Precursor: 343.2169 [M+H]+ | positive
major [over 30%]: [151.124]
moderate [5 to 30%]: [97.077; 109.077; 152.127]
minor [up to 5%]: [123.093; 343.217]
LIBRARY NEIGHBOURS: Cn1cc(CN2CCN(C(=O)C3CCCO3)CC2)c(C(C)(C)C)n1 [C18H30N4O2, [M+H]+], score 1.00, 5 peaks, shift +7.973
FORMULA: C16H30N4O2S
SMILES: CN(C1CCN(Cc2cn(C)nc2C(C)(C)C)CC1)S(C)(=O)=O
INSTRUMENT: Bruker timsTOF Pro 2
COLLISION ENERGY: stepped 20/40/60 eV
CCS: 183.8
